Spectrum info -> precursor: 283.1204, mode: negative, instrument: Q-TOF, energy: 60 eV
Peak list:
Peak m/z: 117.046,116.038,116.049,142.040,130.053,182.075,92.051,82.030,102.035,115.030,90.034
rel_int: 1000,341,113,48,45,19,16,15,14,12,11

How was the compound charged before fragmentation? [M-H]-. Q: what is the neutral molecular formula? C15H16N4O2. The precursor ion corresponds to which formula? C15H15N4O2-. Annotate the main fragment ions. 142.040 C8H4N3-; 117.046 C7H5N2-; 116.038 C7H4N2-. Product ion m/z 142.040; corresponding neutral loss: C7H11NO2. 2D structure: O=C(c1nc2ccccc2[nH]1)N1CCN(C2CC2)C(=O)C1. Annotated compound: 4-(1H-1,3-benzodiazole-2-carbonyl)-1-cyclopropylpiperazin-2-one.
